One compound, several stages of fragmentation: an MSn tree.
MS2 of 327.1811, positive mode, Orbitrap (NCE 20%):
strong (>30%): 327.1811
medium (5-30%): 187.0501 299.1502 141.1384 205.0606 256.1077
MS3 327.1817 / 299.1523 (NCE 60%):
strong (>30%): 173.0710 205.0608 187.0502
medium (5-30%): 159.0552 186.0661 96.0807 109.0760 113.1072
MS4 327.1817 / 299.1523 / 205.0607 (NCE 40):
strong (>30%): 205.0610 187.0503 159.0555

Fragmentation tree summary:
C18H23N4O2+, minus C2H4 gives C16H19N4O2+
Question: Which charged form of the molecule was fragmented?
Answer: [M+H]+
Question: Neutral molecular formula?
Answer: C18H22N4O2
Question: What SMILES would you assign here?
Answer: Cc1ccc2c(=O)c(C(=O)N3CCC(N4CCCC4)C3)c[nH]c2n1
